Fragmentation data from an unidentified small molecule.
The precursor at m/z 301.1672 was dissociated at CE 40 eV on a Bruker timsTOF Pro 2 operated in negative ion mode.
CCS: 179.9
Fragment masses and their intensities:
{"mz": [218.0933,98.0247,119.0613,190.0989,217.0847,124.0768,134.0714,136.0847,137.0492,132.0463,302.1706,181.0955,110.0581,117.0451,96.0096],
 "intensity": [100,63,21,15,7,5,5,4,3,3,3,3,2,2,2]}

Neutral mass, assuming [M-H]-: 301.1672 + 1.0073 = 302.1745 Da.
Candidates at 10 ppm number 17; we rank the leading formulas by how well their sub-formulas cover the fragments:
C16H22N4O2 +0.7 ppm, 95%
C13H23FN4O3 -3.1 ppm, 95%
C14H27N2O3P -4.8 ppm, 94%
Equal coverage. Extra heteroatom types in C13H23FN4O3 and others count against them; C16H22N4O2 stands (+0.7 ppm, RDBE 8).
Product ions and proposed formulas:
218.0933 C11H12N3O2-, loss of C5H9N
217.0847 C11H11N3O2-, loss of C5H10N
190.0989 C10H12N3O-, loss of C6H9NO
119.0613 C7H7N2-, loss of C9H14N2O2
98.0247 C4H4NO2-, loss of C12H17N3
Answer: C16H22N4O2, O=C(NC1CCc2nccn2C1)C1CC(=O)N(CC2CC2)C1
Stereochemical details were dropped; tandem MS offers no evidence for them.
